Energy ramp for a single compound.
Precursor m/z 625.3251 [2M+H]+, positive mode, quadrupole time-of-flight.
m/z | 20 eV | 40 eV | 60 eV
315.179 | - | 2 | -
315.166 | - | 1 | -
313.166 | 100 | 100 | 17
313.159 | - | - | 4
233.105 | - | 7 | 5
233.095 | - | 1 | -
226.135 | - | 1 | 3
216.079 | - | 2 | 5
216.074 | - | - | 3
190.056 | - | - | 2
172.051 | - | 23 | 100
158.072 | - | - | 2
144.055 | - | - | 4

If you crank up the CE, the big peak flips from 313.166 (C17H21N4O2+) to 172.051 (C9H6N3O+).
formula: C17H20N4O2
smiles: O=C(c1cccc(-c2ncn[nH]2)c1)N1CCOC2(CCCC2)C1
